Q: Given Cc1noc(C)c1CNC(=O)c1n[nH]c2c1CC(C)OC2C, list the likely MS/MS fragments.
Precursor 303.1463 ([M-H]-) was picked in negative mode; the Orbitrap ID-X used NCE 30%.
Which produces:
m/e	Relative intensity	Ion
41.998	19	CNO-
107.061	12	C6H7N2-
143.061	6	C9H7N2-
150.067	60	C7H8N3O-
151.087	5	C8H11N2O-
194.094	100	C9H12N3O2-
259.121	22	C13H15N4O2-
303.147	21
